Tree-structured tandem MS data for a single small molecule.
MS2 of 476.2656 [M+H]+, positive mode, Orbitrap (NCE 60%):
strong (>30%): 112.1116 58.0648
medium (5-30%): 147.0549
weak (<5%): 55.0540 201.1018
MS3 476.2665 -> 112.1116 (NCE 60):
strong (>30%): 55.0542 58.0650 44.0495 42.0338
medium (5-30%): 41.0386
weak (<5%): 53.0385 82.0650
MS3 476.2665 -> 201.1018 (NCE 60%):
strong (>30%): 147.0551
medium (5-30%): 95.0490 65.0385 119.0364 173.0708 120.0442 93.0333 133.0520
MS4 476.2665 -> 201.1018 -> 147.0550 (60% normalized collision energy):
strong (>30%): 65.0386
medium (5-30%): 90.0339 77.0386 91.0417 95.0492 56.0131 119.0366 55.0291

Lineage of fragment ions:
C27H34N5O3+ -(C20H20N4O3)-> C7H14N+
C27H34N5O3+ -(C15H21N3O2)-> C12H13N2O+ -(C4H6)-> C8H7N2O+
1. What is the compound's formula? C27H33N5O3
2. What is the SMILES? O=C(CN1CCCCCC1)Nc1cccc(NC(=O)C2CCN(c3nc4ccccc4o3)CC2)c1
